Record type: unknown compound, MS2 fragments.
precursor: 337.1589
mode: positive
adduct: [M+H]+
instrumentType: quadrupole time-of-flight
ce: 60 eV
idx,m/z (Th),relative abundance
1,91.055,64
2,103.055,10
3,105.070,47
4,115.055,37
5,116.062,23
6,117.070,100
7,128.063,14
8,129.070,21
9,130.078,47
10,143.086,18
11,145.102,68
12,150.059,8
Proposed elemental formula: C17H24N2O3S. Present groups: urea; benzene ring. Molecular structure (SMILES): CC1CS(=O)(=O)CCN1C(=O)NC1CCCCc2ccccc21.
